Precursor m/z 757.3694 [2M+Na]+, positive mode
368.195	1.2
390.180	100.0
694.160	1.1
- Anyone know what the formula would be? C21H25N3O3
- Annotated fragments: 390.180 C21H25N3NaO3+
- Instrument: Bruker timsTOF Pro 2
- Energy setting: 20/40/60 eV combined
- Collision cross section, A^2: 260.4
